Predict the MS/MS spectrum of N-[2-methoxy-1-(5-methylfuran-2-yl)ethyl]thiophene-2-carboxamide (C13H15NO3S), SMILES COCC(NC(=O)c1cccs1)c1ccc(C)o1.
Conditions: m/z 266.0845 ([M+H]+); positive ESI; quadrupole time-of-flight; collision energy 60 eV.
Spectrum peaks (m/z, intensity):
Dominant [over 30%] at m/z 77.0397 [C6H5+] 109.0640 [C7H9O+] 110.9903 [C5H3OS+].
Intermediate [5 to 30%] at m/z 85.0270 [C4H5O2+] 91.0554 [C7H7+] 111.0090 111.0807 [C7H11O+] 124.0241.
